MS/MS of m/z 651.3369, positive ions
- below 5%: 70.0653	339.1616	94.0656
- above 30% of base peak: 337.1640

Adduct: [2M+Na]+
Neutral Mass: 314.1743
Formula: C17H22N4O2
Fragments: 337.1640 C17H22N4NaO2+
Smiles: C1CCC(c2noc(C3CC3)n2)N1C(=O)CC(C)n1cccc1
Instrument: Bruker timsTOF Pro 2
Collision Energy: stepped 20/40/60 eV
Ccs: 248.5
